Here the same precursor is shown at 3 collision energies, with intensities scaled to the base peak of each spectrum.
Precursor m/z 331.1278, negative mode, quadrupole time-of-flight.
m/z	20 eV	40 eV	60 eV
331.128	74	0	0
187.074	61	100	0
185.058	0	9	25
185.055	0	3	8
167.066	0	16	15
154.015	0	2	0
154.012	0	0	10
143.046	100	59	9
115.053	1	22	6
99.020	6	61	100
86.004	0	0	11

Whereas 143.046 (C5H7N2O3-) is the most intense fragment under gentle conditions, 99.020 (C3H3N2O2-) prevails under harsh ones.
1. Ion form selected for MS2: [M-H]-
2. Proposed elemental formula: C15H19F3N2O3
3. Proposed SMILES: CC(C)(C(=O)NCC(=O)NCCO)c1cccc(C(F)(F)F)c1
